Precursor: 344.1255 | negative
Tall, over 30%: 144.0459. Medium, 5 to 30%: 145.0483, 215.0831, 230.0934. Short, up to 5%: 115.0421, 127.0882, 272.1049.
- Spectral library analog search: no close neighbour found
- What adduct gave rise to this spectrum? [M-H]-
- Mass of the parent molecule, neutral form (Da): 345.1325
- Composition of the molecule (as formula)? C17H19N3O5
- Elemental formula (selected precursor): C17H18N3O5-
- Which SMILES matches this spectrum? CC(=O)NCCN(C(=O)c1ccc(-c2cnco2)cc1)C(C)C(=O)O
- Proper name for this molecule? 2-[N-(2-acetamidoethyl)-1-[4-(1,3-oxazol-5-yl)phenyl]formamido]propanoic acid
- Which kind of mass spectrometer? Bruker timsTOF Pro 2
- Energy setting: 40 eV
- Collision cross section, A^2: 186.1
